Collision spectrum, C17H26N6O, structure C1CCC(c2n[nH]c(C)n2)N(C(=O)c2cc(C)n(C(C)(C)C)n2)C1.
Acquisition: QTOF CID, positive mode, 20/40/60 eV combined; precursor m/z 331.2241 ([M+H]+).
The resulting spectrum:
84.057 (6) [C3H6N3+]
84.082 (10) [C5H10N+]
98.073 (2) [C4H8N3+]
109.041 (56) [C5H5N2O+]
122.072 (2) [C6H8N3+]
150.104 (31) [C8H12N3+]
165.105 (3)
167.130 (20) [C8H15N4+]
178.098 (2) [C9H12N3O+]
192.114 (6) [C10H14N3O+]
275.162 (100) [C13H19N6O+]
331.225 (46) [C17H27N6O+]
